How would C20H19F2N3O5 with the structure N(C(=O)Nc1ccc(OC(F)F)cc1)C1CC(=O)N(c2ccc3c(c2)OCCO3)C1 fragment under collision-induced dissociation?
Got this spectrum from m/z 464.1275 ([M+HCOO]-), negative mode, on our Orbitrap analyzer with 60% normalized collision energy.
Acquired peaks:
41.9980,"100" "CNO-"; 158.0415,"92"; 107.0371,"35" "C6H5NO-"; 118.0292,"8" "C7H4NO-"; 44.9977,"3"; 138.0355,"3" "C7H5FNO-"
